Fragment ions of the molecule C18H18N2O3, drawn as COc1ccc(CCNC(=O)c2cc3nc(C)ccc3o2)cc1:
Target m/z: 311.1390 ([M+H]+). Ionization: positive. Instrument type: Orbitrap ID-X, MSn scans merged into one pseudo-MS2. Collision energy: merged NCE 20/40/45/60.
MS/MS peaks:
95.0491,30|104.0494,60|105.0572,36|133.0521,51|134.0600,100|135.0803,32|177.0659,44|311.1390,70
